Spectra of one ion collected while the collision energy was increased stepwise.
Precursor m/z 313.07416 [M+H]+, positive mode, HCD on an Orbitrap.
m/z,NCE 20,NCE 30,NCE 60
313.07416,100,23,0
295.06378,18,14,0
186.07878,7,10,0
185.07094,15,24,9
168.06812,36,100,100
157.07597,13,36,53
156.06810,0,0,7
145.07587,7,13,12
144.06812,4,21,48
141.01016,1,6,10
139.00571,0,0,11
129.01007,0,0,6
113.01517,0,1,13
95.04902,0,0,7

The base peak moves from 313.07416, C17H14ClN2O2+, at the lowest energy to 168.06812, C11H8N2+, at the highest.
fragments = 295.06378 C17H12ClN2O+, 186.07878 C11H10N2O+, 185.07094 C11H9N2O+, 168.06812 C11H8N2+, 157.07597 C10H9N2+, 145.07587 C9H9N2+, 144.06812 C9H8N2+, 141.01016 C7H6ClO+
formula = C17H13ClN2O2
smiles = O=C(COc1ccc(Cl)cc1)Nc1cccc2cccnc12
name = 2-(4-chlorophenoxy)-N-quinolin-8-ylacetamide
